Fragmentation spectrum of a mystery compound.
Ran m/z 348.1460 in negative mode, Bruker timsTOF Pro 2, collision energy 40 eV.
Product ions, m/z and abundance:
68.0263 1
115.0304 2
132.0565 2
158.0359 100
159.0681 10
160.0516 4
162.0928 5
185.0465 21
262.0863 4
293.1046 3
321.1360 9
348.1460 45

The [M-H]- assignment implies a neutral mass of 348.1460 + 1.0073 = 349.1533 Da.
We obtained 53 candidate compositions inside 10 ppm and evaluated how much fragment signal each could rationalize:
C14H20ClN9 +0.7 ppm, 100%
C19H19N5O2 -1.7 ppm, 100%
C17H18F3N5 +5.3 ppm, 100%
Candidates C19H19N5O2 and C14H20ClN9 share identical fragment coverage; final call C19H19N5O2 (-1.7 ppm, RDBE 13).
Proposed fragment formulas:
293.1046 C16H13N4O2-, loss of C3H5N
262.0863 C17H12NO2-, loss of C2H6N4
185.0465 C9H5N4O-, loss of C10H13NO
162.0928 C10H12NO-, loss of C9H6N4O
159.0681 C8H7N4-, loss of C11H11NO2
Each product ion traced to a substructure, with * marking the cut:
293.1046 *C(=O)c1cccc(C(=O)Nc2cccc(-n3cnnc3)c2)c1
185.0465 *C(=O)Nc1cccc(-n2cnnc2)c1
162.0928 *c1cccc(C(=O)N(C)CC)c1
159.0681 *Nc1cccc(-n2cnnc2)c1
The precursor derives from N1-ethyl-N1-methyl-N3-[3-(4H-1,2,4-triazol-4-yl)phenyl]benzene-1,3-dicarboxamide (C19H19N5O2), SMILES CCN(C)C(=O)c1cccc(C(=O)Nc2cccc(-n3cnnc3)c2)c1.
